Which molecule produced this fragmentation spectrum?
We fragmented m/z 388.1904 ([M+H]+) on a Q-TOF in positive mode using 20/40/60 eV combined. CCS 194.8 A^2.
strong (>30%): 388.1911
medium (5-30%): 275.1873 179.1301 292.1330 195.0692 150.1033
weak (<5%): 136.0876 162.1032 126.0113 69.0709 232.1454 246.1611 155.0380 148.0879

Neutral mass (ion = [M+H]+): 388.1904 - 1.0073 = 387.1831 Da.
Accurate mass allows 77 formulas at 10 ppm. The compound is C20H26ClN5O (+1.4 ppm, 10 rings plus double bonds).
Peak-by-peak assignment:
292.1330 C14H19ClN5+, loss of C6H8O
275.1873 C15H23N4O+, loss of C5H4ClN
195.0692 C10H12ClN2+, loss of C10H15N3O
162.1032 C9H12N3+, loss of C11H15ClN2O
150.1033 C8H12N3+, loss of C12H15ClN2O
136.0876 C7H10N3+, loss of C13H17ClN2O
126.0113 C6H5ClN+, loss of C14H22N4O
69.0709 C5H9+, loss of C15H18ClN5O
Fragment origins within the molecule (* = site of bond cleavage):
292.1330 *Nc1c[nH]nc1C1CCCN(Cc2ncccc2Cl)C1
275.1873 *CN1CCCC(c2n[nH]cc2NC(=O)C2CCCC2)C1
195.0692 *CCCN(C*)Cc1ncccc1Cl
162.1032 *CN1CCCC(c2n[nH]cc2*)C1
Identified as O=C(Nc1c[nH]nc1C1CCCN(Cc2ncccc2Cl)C1)C1CCCC1 (molecular formula C20H26ClN5O).
